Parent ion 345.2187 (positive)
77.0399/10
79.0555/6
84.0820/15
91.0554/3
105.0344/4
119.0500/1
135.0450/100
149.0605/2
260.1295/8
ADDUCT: [M+H]+
FORMULA: C20H28N2O3
FRAGMENTS: 260.1295 C15H18NO3+; 135.0450 C8H7O2+; 105.0344 C7H5O+; 84.0820 C5H10N+; 79.0555 C6H7+; 77.0399 C6H5+
NAME: 3-(1,3-dioxaindan-4-yl)-1-{2-[(piperidin-1-yl)methyl]pyrrolidin-1-yl}propan-1-one
SMILES: O=C(CCc1cccc2c1OCO2)N1CCCC1CN1CCCCC1
INSTRUMENT: Bruker timsTOF Pro 2
COLLISION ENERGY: 60 eV
CCS: 176.4
